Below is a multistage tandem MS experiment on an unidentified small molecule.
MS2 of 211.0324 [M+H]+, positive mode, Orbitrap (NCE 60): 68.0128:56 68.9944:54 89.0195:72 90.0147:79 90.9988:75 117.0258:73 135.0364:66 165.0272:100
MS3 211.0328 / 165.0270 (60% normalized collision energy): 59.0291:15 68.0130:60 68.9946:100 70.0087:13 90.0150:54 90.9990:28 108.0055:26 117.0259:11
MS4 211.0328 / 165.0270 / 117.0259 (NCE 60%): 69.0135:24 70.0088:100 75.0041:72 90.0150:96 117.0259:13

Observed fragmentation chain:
C6H6F3N2O3+, minus CH2O2 gives C5H4F3N2O+, minus CHFO gives C4H3F2N2+
MolecularFormula: C6H5F3N2O3
Candidate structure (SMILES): O=C(O)CN1N=C(C(F)(F)F)CC1=O
